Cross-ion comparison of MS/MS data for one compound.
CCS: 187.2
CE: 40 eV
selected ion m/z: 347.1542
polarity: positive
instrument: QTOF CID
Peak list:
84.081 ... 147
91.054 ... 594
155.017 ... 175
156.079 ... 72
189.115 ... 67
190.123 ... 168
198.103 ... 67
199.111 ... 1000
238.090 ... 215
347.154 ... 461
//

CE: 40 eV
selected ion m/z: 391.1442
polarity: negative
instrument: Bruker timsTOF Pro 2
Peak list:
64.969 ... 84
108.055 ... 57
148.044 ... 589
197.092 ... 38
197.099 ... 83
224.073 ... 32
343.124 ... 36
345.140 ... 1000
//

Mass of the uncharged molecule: 346.1469 from 347.1542 as [M+H]+; 346.1460 from 391.1442 as [M+HCOO]-.
1. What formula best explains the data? C17H22N4O2S
2. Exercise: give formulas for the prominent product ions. from the [M+HCOO]- precursor, 345.140 C17H21N4O2S-, 148.044 C5H10NO2S-, 64.969 HO2S-
3. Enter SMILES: Cc1nccc(NCc2cccc(S(=O)(=O)N3CCCCC3)c2)n1
